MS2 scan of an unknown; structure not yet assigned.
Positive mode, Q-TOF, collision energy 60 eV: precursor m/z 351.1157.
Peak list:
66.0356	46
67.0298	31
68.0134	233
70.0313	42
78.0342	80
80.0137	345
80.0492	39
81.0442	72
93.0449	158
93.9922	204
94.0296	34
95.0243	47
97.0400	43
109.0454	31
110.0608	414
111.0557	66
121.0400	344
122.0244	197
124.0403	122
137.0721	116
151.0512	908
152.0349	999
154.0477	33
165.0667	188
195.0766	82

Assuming [M+H]+, subtracting the adduct gives 351.1157 - 1.0073 = 350.1084 Da for the neutral.
Mass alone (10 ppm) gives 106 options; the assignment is C17H16F2N2O4, error +1.7 ppm, RDBE 10.
Explaining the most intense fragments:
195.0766 C9H11N2O3+, loss of C8H6F2O
121.0400 C6H5N2O+, loss of C11H12F2O3
111.0557 C5H7N2O+, loss of C12H10F2O3
93.9922 C4NO2+, loss of C13H17F2NO2
93.0449 C5H5N2+, loss of C12H12F2O4
81.0442 C4H5N2+, loss of C13H12F2O4
80.0137 C4H2NO+, loss of C13H15F2NO3
78.0342 C5H4N+, loss of C12H13F2NO4
68.0134 C3H2NO+, loss of C14H15F2NO3
Parts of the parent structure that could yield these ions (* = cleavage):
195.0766 *CCN(*)C(=O)c1noc2c1COCC2
Answer: 3-(3,5-difluorophenyl)-4-{4H,6H,7H-pyrano[3,4-d][1,2]oxazole-3-carbonyl}morpholine; C17H16F2N2O4; N1(C(=O)c2noc3c2COCC3)CCOCC1c1cc(F)cc(F)c1
